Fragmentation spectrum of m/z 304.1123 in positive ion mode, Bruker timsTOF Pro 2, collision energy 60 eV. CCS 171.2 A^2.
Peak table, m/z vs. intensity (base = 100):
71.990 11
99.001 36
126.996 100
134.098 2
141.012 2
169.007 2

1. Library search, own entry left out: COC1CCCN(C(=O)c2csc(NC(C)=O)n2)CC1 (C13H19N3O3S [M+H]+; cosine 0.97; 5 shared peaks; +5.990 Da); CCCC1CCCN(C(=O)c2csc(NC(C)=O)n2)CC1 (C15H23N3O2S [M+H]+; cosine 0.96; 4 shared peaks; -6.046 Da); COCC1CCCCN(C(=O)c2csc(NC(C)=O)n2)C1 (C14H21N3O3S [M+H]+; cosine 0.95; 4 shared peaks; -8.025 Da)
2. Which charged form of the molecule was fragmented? [M+H]+
3. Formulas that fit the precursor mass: C10H20F3N3S2 (-0.2 ppm), C15H17N3O2S (+2.9 ppm), C11H17N3O7 (-5.4 ppm), C10H18ClN7S (+5.7 ppm); 44 CHNOPSFCl formulas within 10 ppm
4. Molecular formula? C15H17N3O2S
5. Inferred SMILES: CC(=O)Nc1nc(C(=O)N(C)c2cc(C)cc(C)c2)cs1
